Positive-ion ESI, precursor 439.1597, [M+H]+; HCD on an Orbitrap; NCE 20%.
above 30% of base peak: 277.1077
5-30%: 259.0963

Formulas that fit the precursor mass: C21H26O10 (-0.4 ppm), C31H19FN2 (-1.8 ppm), C25H27ClN2OS (-1.9 ppm), C21H28FN2O3PS (-4.1 ppm), C14H31FN2O8S2 (+4.2 ppm); 115 CHNOPSFCl formulas within 5 ppm
Which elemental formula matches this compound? C21H26O10
Can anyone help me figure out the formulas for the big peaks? 277.1077 C15H17O5+, 259.0963 C15H15O4+
What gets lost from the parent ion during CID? C6H10O5 (an anhydrohexose) to 277.1077, C6H12O6 (a hexose) to 259.0963
How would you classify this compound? Benzopyrans / 1-benzopyrans
Natural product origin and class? Polyketides; Chromanes; Chromones
Structure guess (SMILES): Cc1cc(=O)c2c(O)c3c(cc2o1)OC(C(C)(C)OC1OC(CO)C(O)C(O)C1O)C3
What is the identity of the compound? Monnieriside g
Found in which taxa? Cnidium monnieri
